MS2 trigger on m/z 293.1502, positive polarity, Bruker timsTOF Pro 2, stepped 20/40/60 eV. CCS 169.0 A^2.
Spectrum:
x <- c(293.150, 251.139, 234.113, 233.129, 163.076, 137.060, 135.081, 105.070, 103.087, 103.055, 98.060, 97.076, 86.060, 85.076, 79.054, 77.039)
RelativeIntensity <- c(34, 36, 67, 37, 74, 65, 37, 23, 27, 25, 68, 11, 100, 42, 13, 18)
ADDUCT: [M+H]+
FORMULA: C15H20N2O4
RDBE: 7
SMILES: O1CC(C(=O)NCCNC(C)=O)Cc2ccc(OC)cc21
